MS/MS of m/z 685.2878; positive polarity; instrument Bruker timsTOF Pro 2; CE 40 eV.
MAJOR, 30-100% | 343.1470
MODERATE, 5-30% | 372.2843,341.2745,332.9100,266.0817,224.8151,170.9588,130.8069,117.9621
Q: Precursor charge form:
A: [2M+H]+
Q: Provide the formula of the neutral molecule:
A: C14H17F3N6O
